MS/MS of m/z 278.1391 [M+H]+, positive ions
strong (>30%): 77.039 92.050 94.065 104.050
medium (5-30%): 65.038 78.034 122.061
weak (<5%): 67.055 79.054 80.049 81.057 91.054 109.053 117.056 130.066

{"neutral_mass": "277.1314", "candidate_formulas": "C15H19NO4 (+1.5 ppm), C8H16F5N5 (-2.8 ppm), C16H15N5 (-3.3 ppm), C10H19F4NO3 (+6.2 ppm); 15 CHNOPSFCl formulas within 10 ppm", "formula": "C15H19NO4", "fragments": "104.050 C7H6N+, 92.050 C6H6N+, 77.039 C6H5+", "smiles": "CCOC(=O)COc1cccc(NC(=O)C2CCC2)c1", "name": "ethyl 2-(3-cyclobutaneamidophenoxy)acetate", "instrument": "Bruker timsTOF Pro 2", "collision_energy": "60 eV", "ccs": "166.4"}
